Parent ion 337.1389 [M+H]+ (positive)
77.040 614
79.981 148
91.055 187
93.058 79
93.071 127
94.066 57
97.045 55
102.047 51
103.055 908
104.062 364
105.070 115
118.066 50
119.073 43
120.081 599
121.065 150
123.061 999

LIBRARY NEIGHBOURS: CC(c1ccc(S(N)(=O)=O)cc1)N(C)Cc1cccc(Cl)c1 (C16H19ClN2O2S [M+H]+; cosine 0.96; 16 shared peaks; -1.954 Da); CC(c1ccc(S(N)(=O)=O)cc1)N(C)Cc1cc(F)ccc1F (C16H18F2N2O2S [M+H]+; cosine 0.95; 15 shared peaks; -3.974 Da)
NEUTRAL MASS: 336.1308
FORMULA: C17H21FN2O2S
FRAGMENTS: 123.061 C8H8F+, 104.062 C8H8+, 79.981 H2NO2S+
SMILES: Cc1ccc(F)cc1CN(C)C(C)c1ccc(S(N)(=O)=O)cc1
INSTRUMENT: Bruker timsTOF Pro 2
COLLISION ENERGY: 60 eV
CCS: 182.3
